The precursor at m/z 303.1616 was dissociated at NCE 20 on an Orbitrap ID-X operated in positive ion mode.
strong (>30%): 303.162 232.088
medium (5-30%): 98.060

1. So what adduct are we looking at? [M+H]+
2. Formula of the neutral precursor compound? C16H19FN4O
3. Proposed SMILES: Cc1nccn1-c1ccc(F)cc1CNC(=O)N1CCCC1
